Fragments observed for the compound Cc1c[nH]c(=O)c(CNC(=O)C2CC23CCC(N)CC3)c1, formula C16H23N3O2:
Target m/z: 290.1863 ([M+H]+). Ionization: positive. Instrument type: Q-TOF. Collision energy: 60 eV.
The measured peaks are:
High | 122.061 94.066 91.055
Mid | 77.039 79.055 92.052 115.055 82.065 93.070 78.034 110.061 107.087 117.070
Low | 105.071 108.081 107.049 135.081 98.060 98.097
CCS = 168.0
